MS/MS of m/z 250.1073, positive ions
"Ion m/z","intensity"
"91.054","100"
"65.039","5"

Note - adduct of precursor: [M+H]+
Monoisotopic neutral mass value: 249.1001
Possible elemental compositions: C13H15NO4 (-0.3 ppm), C7H16N5O3P (+3.8 ppm), C8H15F4NO3 (+4.9 ppm); 6 CHNOPSFCl formulas within 5 ppm
Proposed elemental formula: C13H15NO4
Interpreted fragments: 91.054 C7H7+
What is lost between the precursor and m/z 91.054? C6H9NO4
Structurally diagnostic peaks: 91.054 = benzyl/tropylium
Groups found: carboxylic acid, lactam, benzene ring, morpholine
Structure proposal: CC1OCC(=O)N(Cc2ccccc2)C1C(=O)O
MS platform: Orbitrap ID-X
Collision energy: NCE 60%
